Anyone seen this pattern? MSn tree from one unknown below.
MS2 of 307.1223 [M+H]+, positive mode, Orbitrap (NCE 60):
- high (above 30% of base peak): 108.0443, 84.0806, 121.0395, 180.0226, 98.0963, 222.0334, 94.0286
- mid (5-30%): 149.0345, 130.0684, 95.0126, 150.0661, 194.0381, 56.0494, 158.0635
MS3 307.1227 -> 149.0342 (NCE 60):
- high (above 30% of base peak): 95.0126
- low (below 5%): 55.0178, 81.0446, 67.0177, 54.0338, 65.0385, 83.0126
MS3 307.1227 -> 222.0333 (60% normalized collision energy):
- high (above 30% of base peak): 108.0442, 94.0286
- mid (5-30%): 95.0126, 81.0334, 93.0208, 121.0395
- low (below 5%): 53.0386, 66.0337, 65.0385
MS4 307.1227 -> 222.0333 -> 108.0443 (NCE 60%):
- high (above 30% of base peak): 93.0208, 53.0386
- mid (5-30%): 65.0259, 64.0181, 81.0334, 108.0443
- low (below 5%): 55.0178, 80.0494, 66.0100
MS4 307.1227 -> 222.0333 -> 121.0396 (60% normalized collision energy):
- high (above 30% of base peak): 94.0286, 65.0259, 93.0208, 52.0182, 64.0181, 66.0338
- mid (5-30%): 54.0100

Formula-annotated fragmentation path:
C14H19N4O2S+ -(C5H11N)-> C9H8N3O2S+
1. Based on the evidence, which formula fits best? C14H18N4O2S
2. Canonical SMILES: Cn1c(SCC(=O)N2CCCCC2)nnc1-c1ccco1
3. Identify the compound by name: 5-(2-furyl)-4-methyl-4H-1,2,4-triazol-3-yl 2-oxo-2-(1-piperidinyl)ethyl sulfide
